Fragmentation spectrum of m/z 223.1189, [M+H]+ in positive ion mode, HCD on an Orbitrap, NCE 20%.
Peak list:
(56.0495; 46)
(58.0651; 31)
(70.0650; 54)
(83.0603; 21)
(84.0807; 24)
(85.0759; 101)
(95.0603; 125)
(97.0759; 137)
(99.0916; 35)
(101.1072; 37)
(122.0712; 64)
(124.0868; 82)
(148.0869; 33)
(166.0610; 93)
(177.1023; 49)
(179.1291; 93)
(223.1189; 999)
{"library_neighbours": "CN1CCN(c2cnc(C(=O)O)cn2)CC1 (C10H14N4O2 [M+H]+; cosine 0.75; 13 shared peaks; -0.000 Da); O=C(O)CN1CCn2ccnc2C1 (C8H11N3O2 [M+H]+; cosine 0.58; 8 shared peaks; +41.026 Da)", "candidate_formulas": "C10H14N4O2 (-0.2 ppm), C10H22OS2 (+1.9 ppm), C5H15ClN8 (+3.6 ppm)", "formula": "C10H14N4O2", "precursor_ion": "C10H15N4O2+", "fragments": "179.1291 C9H15N4+; 166.0610 C7H8N3O2+; 124.0868 C6H10N3+; 122.0712 C6H8N3+; 97.0759 C5H9N2+; 85.0759 C4H9N2+; 70.0650 C4H8N+; 56.0495 C3H6N+", "smiles": "O=C(O)c1ccc(N2CCN(C)CC2)nn1", "name": "6-(4-methylpiperazin-1-yl)pyridazine-3-carboxylic acid"}
